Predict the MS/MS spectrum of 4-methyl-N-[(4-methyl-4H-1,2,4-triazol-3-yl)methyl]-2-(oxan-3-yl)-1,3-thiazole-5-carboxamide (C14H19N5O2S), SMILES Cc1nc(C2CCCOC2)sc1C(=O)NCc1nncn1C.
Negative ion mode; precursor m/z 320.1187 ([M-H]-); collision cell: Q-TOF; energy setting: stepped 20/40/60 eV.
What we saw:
{70.996, 50}  {109.052, 6}  {137.047, 11}  {182.065, 92}  {320.119, 100}
Ion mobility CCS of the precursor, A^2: 183.8
